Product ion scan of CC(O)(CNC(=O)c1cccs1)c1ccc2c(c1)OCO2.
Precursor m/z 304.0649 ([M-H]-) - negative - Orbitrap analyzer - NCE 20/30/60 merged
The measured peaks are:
304.0642   1.00 <C15H14NO4S-> | 220.0608   0.21 <C11H10NO4-> | 182.0274   0.49 <C8H8NO2S-> | 163.0392   0.04 <C9H7O3-> | 140.0170   0.05 <C6H6NOS-> | 133.0289   0.04 <C8H5O2-> | 126.0013   0.02 <C5H4NOS-> | 98.0241   0.24 <C4H4NO2-> | 91.0183   0.12 <C6H3O-> | 82.9955   0.87 <C4H3S->
70.0292   0.10 <C3H4NO-> | 41.9980   0.71 <CNO->
